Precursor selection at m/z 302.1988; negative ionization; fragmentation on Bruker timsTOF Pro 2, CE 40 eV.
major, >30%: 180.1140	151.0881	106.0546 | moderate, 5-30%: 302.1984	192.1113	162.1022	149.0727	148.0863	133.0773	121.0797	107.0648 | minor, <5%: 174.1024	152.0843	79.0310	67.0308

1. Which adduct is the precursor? [M-H]-
2. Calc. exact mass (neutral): 303.2059
3. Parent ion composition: C16H24N5O-
4. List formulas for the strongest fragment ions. 180.1140 C9H14N3O-, 151.0881 C8H11N2O-, 106.0546 C6H6N2-
5. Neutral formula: C16H25N5O
6. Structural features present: secondary amine; imidazole; pyrazole
7. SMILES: CC(C)n1cncc1CNCC1CCCOC1c1cn[nH]c1
